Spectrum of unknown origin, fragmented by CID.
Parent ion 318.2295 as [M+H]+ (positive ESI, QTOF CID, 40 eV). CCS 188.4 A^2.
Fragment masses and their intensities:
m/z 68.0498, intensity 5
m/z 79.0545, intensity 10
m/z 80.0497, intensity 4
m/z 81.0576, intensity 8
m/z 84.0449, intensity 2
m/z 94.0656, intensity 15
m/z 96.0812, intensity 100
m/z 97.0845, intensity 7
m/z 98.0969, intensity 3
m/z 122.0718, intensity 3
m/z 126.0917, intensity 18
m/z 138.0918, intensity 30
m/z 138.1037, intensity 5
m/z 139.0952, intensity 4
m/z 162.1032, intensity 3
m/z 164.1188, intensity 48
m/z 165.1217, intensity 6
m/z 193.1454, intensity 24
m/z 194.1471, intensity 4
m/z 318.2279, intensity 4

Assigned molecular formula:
C17H27N5O
Enter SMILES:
CC(C)c1nc2n(n1)CC(NCc1ncc(C(C)(C)C)o1)CC2
